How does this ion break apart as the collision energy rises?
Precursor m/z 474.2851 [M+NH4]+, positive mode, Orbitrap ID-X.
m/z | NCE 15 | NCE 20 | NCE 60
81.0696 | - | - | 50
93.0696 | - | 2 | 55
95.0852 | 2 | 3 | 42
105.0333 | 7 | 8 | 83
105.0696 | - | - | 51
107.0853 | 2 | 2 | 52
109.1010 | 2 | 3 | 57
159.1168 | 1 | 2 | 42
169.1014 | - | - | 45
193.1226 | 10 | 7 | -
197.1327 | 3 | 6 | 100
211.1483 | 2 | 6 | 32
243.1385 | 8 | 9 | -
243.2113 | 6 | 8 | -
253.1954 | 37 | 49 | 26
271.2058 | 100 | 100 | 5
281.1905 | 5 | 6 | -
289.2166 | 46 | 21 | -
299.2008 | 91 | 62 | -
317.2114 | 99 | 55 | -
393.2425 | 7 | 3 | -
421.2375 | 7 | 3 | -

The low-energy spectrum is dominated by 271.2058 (C19H27O+), the high-energy spectrum by 197.1327 (C15H17+).
Which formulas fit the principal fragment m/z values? 317.2114 C20H29O3+, 299.2008 C20H27O2+, 289.2166 C19H29O2+, 271.2058 C19H27O+, 253.1954 C19H25+, 211.1483 C16H19+, 197.1327 C15H17+, 193.1226 C12H17O2+. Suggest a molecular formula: C27H36O6. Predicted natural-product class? Terpenoids > Diterpenoids. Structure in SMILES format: C=C1C(O)C(OC(=O)c2ccccc2)C2C(C)(C(=O)O)CCCC2(C)C1CCC(C)=CCO.
